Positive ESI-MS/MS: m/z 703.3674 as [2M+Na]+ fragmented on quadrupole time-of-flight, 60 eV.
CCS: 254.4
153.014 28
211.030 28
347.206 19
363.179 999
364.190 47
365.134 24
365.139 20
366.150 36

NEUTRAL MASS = 340.1899
FORMULA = C19H24N4O2
FRAGMENTS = 363.179 C19H24N4NaO2+
